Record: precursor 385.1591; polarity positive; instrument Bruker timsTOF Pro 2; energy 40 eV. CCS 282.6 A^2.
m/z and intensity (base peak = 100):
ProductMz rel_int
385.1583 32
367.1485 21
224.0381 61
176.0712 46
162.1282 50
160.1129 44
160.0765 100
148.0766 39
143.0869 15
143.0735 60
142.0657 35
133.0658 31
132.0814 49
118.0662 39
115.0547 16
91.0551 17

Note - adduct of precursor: [M+H]+
What's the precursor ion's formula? C21H25N2O3S+
Peak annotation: 224.0381 C10H10NO3S+; 162.1282 C11H16N+; 160.1129 C11H14N+; 160.0765 C10H10NO+; 148.0766 C9H10NO+; 143.0735 C10H9N+; 132.0814 C9H10N+; 118.0662 C8H8N+
Which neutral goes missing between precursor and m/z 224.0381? C11H15N
Elemental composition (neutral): C21H24N2O3S
What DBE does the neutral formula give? 11
Which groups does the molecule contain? lactam; sulfonamide; benzene ring; pyrrolidine
Q: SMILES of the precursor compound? O=S(=O)(c1ccc2c(c1)CCCC(=O)N2)N1CCC(Cc2ccccc2)C1
